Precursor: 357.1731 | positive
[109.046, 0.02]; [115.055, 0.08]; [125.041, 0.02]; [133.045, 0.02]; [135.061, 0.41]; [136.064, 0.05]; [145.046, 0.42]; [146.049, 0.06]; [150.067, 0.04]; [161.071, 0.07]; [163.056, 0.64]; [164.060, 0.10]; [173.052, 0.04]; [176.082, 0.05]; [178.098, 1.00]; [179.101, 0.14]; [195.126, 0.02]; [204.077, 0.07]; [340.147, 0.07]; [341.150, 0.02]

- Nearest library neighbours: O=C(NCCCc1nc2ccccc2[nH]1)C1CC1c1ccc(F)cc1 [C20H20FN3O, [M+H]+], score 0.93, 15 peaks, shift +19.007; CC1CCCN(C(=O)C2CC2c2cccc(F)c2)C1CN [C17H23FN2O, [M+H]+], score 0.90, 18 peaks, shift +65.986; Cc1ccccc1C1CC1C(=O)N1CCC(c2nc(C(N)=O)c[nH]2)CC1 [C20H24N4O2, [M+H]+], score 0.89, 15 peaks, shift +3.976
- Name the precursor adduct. [M+H]+
- So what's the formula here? C19H21FN4O2
- Fragment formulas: 340.147 C19H19FN3O2+, 163.056 C10H8FO+, 161.071 C9H9N2O+, 145.046 C10H6F+, 135.061 C9H8F+
- What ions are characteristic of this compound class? 109.046 = fluorobenzyl
- SMILES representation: NC(=O)c1c[nH]c(C2CCN(C(=O)C3CC3c3ccccc3F)CC2)n1
- Instrument: Bruker timsTOF Pro 2
- CE: 40 eV
- Collision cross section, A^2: 182.4
